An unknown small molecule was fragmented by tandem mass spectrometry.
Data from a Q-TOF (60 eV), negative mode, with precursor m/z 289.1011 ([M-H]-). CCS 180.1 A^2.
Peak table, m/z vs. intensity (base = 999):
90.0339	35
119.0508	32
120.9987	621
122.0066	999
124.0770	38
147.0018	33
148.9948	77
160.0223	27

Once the [M-H]- adduct is accounted for, M = 289.1011 + 1.0073 = 290.1084 Da.
Accurate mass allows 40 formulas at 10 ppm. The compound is C15H18N2O2S (-1.8 ppm, 8 rings plus double bonds).
Taking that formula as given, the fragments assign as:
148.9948 C7H3NOS-, loss of C8H14NO
124.0770 C7H10NO-, loss of C8H7NOS
122.0066 C6H4NS-, loss of C9H13NO2
120.9987 C6H3NS-, loss of C9H14NO2
90.0339 C6H4N-, loss of C9H13NO2S
Cleavage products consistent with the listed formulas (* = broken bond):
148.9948 *C(=O)c1cc2sccc2[nH]1
124.0770 *C1CN(*)CC2(CCC2)O1
122.0066 *c1cc2sccc2[nH]1
120.9987 *c1cc2sccc2[nH]1
This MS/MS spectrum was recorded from CC1CN(C(=O)c2cc3sccc3[nH]2)CC2(CCC2)O1, which has the formula C15H18N2O2S.
